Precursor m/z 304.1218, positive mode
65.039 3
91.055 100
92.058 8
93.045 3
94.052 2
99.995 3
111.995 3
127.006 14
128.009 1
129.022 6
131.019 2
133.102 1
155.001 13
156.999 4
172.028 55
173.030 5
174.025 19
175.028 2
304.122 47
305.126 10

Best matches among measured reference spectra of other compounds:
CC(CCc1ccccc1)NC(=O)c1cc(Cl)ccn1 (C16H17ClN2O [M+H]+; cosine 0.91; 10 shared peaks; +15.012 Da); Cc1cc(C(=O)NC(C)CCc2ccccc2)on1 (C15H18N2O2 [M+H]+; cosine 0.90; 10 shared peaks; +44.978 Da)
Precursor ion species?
[M+H]+
Which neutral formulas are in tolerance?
C16H18ClN3O (+2.3 ppm), C10H20ClF2N3O3 (-5.3 ppm), C11H24ClFNO3P (-7.0 ppm), C9H14F5N5O (+8.8 ppm); 37 CHNOPSFCl formulas within 10 ppm
Assigned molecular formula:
C16H18ClN3O
Annotated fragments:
172.028 C6H7ClN3O+, 127.006 C5H4ClN2+, 91.055 C7H7+
What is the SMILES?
CC(CCc1ccccc1)Nc1ncc(C(N)=O)cc1Cl
MS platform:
Bruker timsTOF Pro 2
Energy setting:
20/40/60 eV combined
CCS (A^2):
169.1
